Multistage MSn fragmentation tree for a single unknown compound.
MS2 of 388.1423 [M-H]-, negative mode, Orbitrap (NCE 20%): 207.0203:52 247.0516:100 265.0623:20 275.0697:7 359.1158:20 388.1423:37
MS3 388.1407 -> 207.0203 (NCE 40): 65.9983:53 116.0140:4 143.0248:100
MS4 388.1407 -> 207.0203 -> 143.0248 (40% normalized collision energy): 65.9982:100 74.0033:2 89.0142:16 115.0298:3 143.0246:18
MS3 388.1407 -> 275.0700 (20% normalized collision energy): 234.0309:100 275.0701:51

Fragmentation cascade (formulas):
C18H19FN5O4- -(C6H16FN3O2)-> C12H3N2O2-
Provide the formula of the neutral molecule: C18H20FN5O4
Chemotaxonomic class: Naphthyridines
2D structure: C1C(=NOC)C(CN)CN1c1nc2c(cc1F)c(=O)c(C(=O)O)cn2C1CC1
Compound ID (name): Gemifloxacin
